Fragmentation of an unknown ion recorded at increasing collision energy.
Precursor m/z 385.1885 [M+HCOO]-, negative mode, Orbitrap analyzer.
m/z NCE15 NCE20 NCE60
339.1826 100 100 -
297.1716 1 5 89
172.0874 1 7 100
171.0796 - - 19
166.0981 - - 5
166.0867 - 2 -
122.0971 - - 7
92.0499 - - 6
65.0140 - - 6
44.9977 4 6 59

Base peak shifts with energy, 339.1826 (C19H23N4O2-) first, then 172.0874 (C10H10N3-) at the top of the ramp.
FRAGMENTS	339.1826 C19H23N4O2-, 297.1716 C17H21N4O-, 172.0874 C10H10N3-, 171.0796 C10H9N3-
FORMULA	C19H24N4O2
NAME	1-acetamido-N-(5-methyl-1-phenyl-1H-pyrazol-3-yl)cyclohexane-1-carboxamide
SMILES	CC(=O)NC1(C(=O)Nc2cc(C)n(-c3ccccc3)n2)CCCCC1
